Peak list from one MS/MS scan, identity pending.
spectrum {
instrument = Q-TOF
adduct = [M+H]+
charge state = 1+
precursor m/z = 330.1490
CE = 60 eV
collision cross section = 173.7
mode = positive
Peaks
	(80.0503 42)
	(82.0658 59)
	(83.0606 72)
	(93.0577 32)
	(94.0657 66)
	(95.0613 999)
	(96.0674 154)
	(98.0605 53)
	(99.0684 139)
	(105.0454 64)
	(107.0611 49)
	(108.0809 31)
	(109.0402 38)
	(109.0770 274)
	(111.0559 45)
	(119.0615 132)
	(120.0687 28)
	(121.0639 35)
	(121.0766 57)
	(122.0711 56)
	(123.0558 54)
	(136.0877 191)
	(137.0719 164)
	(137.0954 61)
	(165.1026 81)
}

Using [M+H]+, the arithmetic 330.1490 - 1.0073 gives 329.1417 Da for M.
48 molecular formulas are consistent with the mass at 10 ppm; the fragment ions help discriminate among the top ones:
C15H19N7S -1.6 ppm, 100%
C12H17F2N7O2 +1.7 ppm, 100%
C14H23N3O4S +2.4 ppm, 100%
C17H20ClN5 +3.0 ppm, 100%
C14H23N3O4S and C15H19N7S explain the fragments about equally well. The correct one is C14H23N3O4S (+2.4 ppm, RDBE 5).
Key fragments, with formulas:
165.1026 C9H13N2O+, loss of C5H11NO3S
137.0719 C7H9N2O+, loss of C7H15NO3S
136.0877 C7H10N3+, loss of C7H14O4S
119.0615 C7H7N2+, loss of C7H17NO4S
109.0770 C6H9N2+, loss of C8H15NO4S
99.0684 C5H9NO+, loss of C9H15N2O3S
95.0613 C5H7N2+, loss of C9H17NO4S
Assign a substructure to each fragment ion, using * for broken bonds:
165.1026 *C1CCCOC1c1cnn(C)c1
137.0719 *CCOC(*)c1cnn(C)c1
99.0684 *NC1CCCOC1*
95.0613 *C(*)c1cnn(C)c1
The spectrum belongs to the C14H23N3O4S compound Cn1cc(C2OCCCC2NS(=O)(=O)CC2CCCO2)cn1.
